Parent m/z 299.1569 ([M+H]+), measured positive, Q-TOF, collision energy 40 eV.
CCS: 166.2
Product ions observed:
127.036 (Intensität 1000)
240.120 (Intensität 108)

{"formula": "C15H20F2N2O2", "precursor_ion": "C15H21F2N2O2+", "fragments": "240.120 C13H16F2NO+; 127.036 C7H5F2+", "groups": "amide; methoxy; tertiary amine; benzene ring; pyrrolidine; aryl fluoride", "smiles": "CNC(=O)C1(COC)CCCN1Cc1ccc(F)c(F)c1"}
